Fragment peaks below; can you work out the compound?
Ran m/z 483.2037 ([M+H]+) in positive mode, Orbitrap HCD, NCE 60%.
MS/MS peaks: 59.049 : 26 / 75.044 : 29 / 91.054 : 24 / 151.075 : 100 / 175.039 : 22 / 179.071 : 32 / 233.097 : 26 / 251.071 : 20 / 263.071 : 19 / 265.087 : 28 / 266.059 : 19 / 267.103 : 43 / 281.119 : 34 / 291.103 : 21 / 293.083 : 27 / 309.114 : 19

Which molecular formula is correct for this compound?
C27H30O8
Any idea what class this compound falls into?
Hydrolyzable tannins
Compound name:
Heteroclitin D
Annotated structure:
C1=C2CC(C)C(C)C(OC(=O)C(C)=CC)c3cc4c(c5c3C2(CO5)C(=O)C(OC)=C1OC)OCO4
